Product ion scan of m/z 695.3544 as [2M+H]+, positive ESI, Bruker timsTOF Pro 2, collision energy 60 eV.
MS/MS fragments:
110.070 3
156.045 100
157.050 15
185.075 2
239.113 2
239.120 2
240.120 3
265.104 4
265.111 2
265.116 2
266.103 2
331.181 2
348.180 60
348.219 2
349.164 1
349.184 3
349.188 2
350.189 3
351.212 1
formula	C20H21N5O
smiles	O=C(c1cccc2cccnc12)N1CCC(Nc2ccc(C)nn2)CC1
name	6-methyl-N-[1-(quinoline-8-carbonyl)piperidin-4-yl]pyridazin-3-amine
